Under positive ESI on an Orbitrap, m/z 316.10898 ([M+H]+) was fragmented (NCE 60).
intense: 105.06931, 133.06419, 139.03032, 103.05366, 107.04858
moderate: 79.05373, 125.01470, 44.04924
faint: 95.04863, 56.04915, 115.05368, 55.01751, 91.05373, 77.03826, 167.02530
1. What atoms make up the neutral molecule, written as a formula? C18H18ClNO2
2. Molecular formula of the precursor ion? C18H19ClNO2+
3. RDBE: 10
4. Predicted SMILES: c1(CCC(=O)NCC2COc3ccccc32)cccc(Cl)c1
